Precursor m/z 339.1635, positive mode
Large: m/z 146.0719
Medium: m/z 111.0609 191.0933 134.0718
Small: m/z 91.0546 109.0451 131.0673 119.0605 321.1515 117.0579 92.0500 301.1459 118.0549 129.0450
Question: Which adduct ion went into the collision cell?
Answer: [M+H]+
Question: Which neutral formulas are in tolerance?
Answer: C16H20F2N4O2 (+2.3 ppm), C15H25ClF2N2O2 (-3.1 ppm), C13H24ClF5N2 (+4.2 ppm), C11H20F6N4O (+6.2 ppm), C13H24F2N4O2S (-7.6 ppm); 45 CHNOPSFCl formulas within 10 ppm
Question: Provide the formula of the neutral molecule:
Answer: C16H20F2N4O2
Question: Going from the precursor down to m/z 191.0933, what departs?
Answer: C7H10F2O
Question: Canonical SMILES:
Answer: Cc1nn(CC(=O)NCC2(O)CCC(F)(F)CC2)c2ncccc12
Question: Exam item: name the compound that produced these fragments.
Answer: N-[(4,4-difluoro-1-hydroxycyclohexyl)methyl]-2-{3-methyl-1H-pyrazolo[3,4-b]pyridin-1-yl}acetamide
Question: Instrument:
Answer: Bruker timsTOF Pro 2
Question: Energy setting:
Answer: 40 eV
Question: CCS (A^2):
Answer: 182.4
